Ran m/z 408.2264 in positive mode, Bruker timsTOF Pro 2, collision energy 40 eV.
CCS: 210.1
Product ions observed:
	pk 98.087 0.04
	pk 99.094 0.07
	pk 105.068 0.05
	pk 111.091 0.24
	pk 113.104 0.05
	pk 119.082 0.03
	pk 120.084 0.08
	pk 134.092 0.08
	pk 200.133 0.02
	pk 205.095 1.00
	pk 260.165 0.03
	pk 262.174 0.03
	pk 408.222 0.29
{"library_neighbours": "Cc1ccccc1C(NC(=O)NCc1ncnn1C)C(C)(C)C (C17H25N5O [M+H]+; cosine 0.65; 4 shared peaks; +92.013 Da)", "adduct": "[M+Na]+", "candidate_formulas": "C15H37ClN5O2P (-0.4 ppm), C22H31N3O3 (+1.7 ppm), C18H35F3NO2P (+3.7 ppm), C18H27N9O (+8.6 ppm); 44 CHNOPSFCl formulas within 10 ppm", "formula": "C22H31N3O3", "fragments": "205.095 C9H14N2NaO2+; 111.091 C6H11N2+; 99.094 C5H11N2+", "smiles": "CNC(=O)C1CCC(NC(=O)N2CC(c3ccccc3)C3COCCC32)CC1"}
